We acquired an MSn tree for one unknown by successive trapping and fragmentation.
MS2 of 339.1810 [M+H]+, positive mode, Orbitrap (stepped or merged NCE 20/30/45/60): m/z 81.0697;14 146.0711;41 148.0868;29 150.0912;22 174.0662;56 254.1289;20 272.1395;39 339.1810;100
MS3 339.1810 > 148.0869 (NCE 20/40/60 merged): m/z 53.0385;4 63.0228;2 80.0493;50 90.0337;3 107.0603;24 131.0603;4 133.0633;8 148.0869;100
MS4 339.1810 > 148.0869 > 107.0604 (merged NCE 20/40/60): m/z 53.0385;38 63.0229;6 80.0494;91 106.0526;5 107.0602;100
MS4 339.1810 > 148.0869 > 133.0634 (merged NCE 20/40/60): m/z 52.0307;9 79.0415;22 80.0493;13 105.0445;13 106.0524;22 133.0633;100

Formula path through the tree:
C19H23N4O2+ -(C11H13NO2)-> C8H10N3+ -(C2H3N)-> C6H7N2+
C19H23N4O2+ -(C11H13NO2)-> C8H10N3+ -(CH3)-> C7H7N3+
{"formula": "C19H22N4O2", "smiles": "Cc1nc2ccc(NC(=O)CC3(n4cccc4)CCOCC3)cc2[nH]1"}
